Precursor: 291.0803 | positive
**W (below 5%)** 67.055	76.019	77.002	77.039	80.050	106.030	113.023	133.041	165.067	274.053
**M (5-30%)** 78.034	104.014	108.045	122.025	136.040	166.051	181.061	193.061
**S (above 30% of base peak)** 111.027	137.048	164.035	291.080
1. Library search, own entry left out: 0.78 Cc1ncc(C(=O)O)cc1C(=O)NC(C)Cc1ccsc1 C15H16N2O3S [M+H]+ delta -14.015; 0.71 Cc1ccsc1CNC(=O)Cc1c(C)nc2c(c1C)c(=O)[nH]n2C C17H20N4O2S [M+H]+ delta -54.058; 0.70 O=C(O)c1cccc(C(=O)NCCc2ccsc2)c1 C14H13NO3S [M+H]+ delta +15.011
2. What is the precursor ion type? [M+H]+
3. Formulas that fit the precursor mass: C14H14N2O3S (+1.8 ppm), C10H18F3O2PS (+4.5 ppm), C9H15ClN6OS (+4.7 ppm); 55 CHNOPSFCl formulas within 10 ppm
4. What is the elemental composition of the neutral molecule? C14H14N2O3S
5. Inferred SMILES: O(C)C(=O)c1cncc(C(=O)NCCc2ccsc2)c1
6. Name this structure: methyl 5-{[2-(thiophen-3-yl)ethyl]carbamoyl}pyridine-3-carboxylate
7. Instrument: Bruker timsTOF Pro 2
8. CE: 20/40/60 eV combined
9. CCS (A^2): 169.3
